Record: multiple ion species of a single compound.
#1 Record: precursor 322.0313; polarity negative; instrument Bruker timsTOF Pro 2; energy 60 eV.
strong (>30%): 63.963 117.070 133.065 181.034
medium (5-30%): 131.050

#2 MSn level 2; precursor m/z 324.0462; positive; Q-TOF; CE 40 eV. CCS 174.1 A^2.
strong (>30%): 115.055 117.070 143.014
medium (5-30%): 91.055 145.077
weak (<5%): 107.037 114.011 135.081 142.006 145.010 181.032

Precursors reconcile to 323.0386 from 322.0313 as [M-H]-, 323.0389 from 324.0462 as [M+H]+.
FORMULA	C15H14ClNO3S
FRAGMENTS	from the [M+H]+ precursor, 142.006 C6H5ClNO+, 117.070 C9H9+, 115.055 C9H7+, 114.011 C5H5ClN+, 91.055 C7H7+
SMILES	C1CCc2cc(S(=O)(=O)Nc3c(O)cccc3Cl)ccc21
